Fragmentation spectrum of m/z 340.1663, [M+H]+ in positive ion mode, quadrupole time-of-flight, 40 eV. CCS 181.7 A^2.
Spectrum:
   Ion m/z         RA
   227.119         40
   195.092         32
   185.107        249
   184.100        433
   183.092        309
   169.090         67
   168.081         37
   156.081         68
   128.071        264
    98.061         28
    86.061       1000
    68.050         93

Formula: C19H21N3O3
Rdbe: 11
Name: (2R,4S)-1-acetyl-4-hydroxy-N-[(2-phenylpyridin-4-yl)methyl]pyrrolidine-2-carboxamide
Smiles: CC(=O)N1CC(O)CC1C(=O)NCc1ccnc(-c2ccccc2)c1
